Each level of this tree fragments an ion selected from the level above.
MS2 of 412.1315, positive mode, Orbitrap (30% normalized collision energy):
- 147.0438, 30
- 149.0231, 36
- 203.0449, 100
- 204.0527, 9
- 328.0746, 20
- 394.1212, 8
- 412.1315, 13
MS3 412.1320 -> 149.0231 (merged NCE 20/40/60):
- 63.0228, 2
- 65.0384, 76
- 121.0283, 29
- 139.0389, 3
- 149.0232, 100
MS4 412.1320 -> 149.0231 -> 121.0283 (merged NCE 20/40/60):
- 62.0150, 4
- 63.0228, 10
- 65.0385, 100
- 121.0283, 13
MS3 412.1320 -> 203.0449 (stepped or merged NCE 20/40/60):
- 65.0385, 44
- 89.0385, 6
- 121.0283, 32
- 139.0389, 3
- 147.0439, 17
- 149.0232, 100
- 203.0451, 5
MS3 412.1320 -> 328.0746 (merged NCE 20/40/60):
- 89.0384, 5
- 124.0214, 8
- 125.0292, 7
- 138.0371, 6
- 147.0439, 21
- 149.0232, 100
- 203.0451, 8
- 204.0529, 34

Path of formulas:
C21H22N3O4S+ -(C11H15NOS)-> C10H7N2O3+
C21H22N3O4S+ -(C5H8O)-> C16H14N3O3S+
Adduct: [M+H]+
Formula: C21H21N3O4S
Name: N-[4-({[5-(2H-1,3-BENZODIOXOL-5-YL)-1,3,4-OXADIAZOL-2-YL]METHYL}SULFANYL)PHENYL]PENTANAMIDE
Smiles: CCCCC(=O)Nc1ccc(SCc2nnc(-c3ccc4c(c3)OCO4)o2)cc1
